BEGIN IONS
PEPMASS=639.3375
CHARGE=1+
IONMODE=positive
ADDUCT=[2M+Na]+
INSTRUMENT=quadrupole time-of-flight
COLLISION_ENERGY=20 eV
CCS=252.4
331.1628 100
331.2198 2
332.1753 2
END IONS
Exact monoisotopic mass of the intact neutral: 308.1736. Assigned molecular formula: C16H24N2O4. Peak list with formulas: 331.1628 C16H24N2NaO4+.
